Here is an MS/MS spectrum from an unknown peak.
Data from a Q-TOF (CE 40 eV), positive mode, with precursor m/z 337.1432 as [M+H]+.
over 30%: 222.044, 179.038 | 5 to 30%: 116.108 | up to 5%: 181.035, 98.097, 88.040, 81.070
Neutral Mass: 336.1353
Precursor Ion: C16H22ClN4O2+
Fragments: 222.044 C10H9ClN3O+, 179.038 C9H8ClN2+, 116.108 C6H14NO+
Formula: C16H21ClN4O2
Rdbe: 8
Groups: alcohol, urea, benzene ring, piperidine, imidazole, aryl chloride
Smiles: Cn1c(CNC(=O)N2CCCC(CO)C2)nc2cccc(Cl)c21
